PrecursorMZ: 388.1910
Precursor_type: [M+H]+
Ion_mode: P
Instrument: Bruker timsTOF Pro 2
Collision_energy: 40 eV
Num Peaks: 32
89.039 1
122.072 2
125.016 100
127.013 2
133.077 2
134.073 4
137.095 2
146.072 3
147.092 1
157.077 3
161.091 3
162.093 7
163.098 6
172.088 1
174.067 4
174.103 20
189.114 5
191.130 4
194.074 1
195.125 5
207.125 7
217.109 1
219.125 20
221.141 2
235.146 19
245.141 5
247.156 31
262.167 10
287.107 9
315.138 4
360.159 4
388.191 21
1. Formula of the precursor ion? C20H27ClN5O+
2. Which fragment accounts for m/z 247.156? C13H19N4O+
3. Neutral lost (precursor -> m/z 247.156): C7H8ClN
4. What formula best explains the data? C20H26ClN5O
5. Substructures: amide, secondary amine, benzene ring, pyrrolidine, pyrimidine, aryl chloride
6. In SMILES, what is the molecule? Cc1nc(C(=O)N(C)C)nc(N2CCC(NCc3ccc(Cl)cc3)C2)c1C
7. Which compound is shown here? 4-[(3R)-3-{[(4-chlorophenyl)methyl]amino}pyrrolidin-1-yl]-N,N,5,6-tetramethylpyrimidine-2-carboxamide
